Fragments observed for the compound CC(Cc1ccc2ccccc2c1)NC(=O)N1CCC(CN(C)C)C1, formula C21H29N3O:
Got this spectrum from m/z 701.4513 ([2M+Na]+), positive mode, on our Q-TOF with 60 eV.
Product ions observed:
151.1215|15
234.0885|19
362.2210|100
